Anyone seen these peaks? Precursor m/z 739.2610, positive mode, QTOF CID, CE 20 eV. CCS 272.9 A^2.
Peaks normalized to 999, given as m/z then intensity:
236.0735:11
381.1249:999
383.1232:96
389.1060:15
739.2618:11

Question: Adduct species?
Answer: [2M+Na]+
Question: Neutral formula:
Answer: C19H22N2O3S
Question: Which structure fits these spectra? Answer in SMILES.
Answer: C(=O)(CN(C)C(=O)c1csc2c1CCCC2)Nc1ccc(OC)cc1
